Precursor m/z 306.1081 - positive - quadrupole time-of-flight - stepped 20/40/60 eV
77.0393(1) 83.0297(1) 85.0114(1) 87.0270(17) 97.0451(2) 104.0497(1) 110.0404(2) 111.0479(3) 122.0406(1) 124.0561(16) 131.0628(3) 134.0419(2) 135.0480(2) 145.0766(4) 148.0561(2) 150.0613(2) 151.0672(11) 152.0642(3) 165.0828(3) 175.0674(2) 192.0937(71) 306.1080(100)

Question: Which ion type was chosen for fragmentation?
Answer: [M+H]+
Question: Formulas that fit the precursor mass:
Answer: C12H17F2N3O2S (-0.4 ppm), C15H16FN3OS (+3.3 ppm), C9H18F3N3O3S (-4.2 ppm), C8H21Cl2N5O3 (-4.3 ppm), C9H16ClF4N5 (-7.3 ppm); 44 CHNOPSFCl formulas within 10 ppm
Question: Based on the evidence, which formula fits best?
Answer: C15H16FN3OS
Question: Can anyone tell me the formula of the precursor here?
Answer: C15H17FN3OS+
Question: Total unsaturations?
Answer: 9
Question: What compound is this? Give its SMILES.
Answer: Cc1cc(NC(=O)C2CCCS2)n(-c2ccccc2F)n1
